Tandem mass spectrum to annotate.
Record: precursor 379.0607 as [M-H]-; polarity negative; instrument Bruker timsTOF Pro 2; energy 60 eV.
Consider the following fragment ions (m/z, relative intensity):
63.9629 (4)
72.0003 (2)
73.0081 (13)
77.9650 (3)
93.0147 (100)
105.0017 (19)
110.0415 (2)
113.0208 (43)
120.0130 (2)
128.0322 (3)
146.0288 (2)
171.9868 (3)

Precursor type [M-H]-; M(neutral) = 379.0607 + 1.0073 = 380.0680 Da.
Considering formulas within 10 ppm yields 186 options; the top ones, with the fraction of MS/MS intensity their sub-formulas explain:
C12H12F4N6O2S +0.3 ppm, 100%
C11H13N10O2PS -0.4 ppm, 100%
C14H18F2N2O4S2 +1.0 ppm, 100%
Candidates C14H18F2N2O4S2 and C12H12F4N6O2S explain the spectrum equally; C14H18F2N2O4S2 is correct (+1.0 ppm, RDBE 6).
Product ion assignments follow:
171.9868 C6H3FNO2S-, loss of C8H14FNO2S
113.0208 C6H3F2-, loss of C8H14N2O4S2
105.0017 C3H5O2S-, loss of C11H12F2N2O2S
93.0147 C6H2F-, loss of C8H15FN2O4S2
77.9650 NO2S-, loss of C14H17F2NO2S
73.0081 C6H-, loss of C8H16F2N2O4S2
63.9629 O2S-, loss of C14H17F2N2O2S
Fragments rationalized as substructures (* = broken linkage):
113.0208 *c1c(F)cccc1F
105.0017 *S(=O)(=O)C1CC1
77.9650 *NS(*)(=O)=O
Taken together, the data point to O=S(=O)(NC1CCCN(S(=O)(=O)C2CC2)C1)c1c(F)cccc1F (C14H18F2N2O4S2).
